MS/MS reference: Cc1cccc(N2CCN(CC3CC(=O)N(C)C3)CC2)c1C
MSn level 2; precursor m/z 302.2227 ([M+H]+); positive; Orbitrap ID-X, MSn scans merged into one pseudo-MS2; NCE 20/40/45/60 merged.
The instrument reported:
mz,intensity
44.0494,61
58.0286,61
58.0650,53
70.0650,54
77.0385,68
79.0541,90
89.0384,96
90.0463,72
105.0698,90
112.0755,431
117.0572,259
118.0650,76
132.0807,384
133.0884,389
145.0759,57
146.0962,55
148.1119,580
187.1228,56
188.1307,380
302.2229,999
